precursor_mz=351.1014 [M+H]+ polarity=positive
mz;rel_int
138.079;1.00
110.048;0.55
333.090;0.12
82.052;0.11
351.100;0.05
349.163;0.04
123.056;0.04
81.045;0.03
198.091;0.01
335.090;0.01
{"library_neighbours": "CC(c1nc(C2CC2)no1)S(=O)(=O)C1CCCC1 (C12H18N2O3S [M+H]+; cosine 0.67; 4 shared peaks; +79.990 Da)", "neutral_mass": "350.0936", "candidate_formulas": "C16H18N2O5S (+1.4 ppm), C10H16F5N4O2P (+2.9 ppm), C19H23ClS2 (+3.3 ppm), C9H10F4N10O (-9.7 ppm); 114 CHNOPSFCl formulas within 10 ppm", "formula": "C16H18N2O5S", "fragments": "333.090 C16H17N2O4S+; 138.079 C7H10N2O+; 110.048 C5H6N2O+", "groups": "carboxylic acid, sulfonamide, benzene ring, pyridine", "smiles": "CCn1cccc(NS(=O)(=O)c2cc(C)c(C)c(C(=O)O)c2)c1=O", "name": "5-[(1-ethyl-2-oxo-1,2-dihydropyridin-3-yl)sulfamoyl]-2,3-dimethylbenzoic acid", "instrument": "Bruker timsTOF Pro 2", "collision_energy": "stepped 20/40/60 eV", "ccs": "176.1"}
